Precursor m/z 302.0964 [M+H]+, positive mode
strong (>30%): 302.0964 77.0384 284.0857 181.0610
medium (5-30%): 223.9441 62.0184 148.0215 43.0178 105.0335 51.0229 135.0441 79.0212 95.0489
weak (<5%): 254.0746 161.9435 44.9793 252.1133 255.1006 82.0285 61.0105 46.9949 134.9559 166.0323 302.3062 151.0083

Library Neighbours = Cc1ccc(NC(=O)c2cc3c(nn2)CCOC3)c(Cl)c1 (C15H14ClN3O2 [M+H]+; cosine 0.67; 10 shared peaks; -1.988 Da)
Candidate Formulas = C23H11N (-0.1 ppm), C9H14F3N3O5 (+1.9 ppm), C15H15N3O2S (+2.1 ppm), C13H20NO3PS (-3.4 ppm), C20H12FNO (-3.9 ppm); 22 CHNOPSFCl formulas within 5 ppm
Formula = C15H15N3O2S
Neutral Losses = H2O (water) to 284.0857
Diagnostic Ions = 77.0384 = phenyl
Smiles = CSc1ccccc1NC(=O)c1cc2c(nn1)CCOC2
Instrument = Orbitrap ID-X, MSn scans merged into one pseudo-MS2
Collision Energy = NCE 20/30/40/60 merged
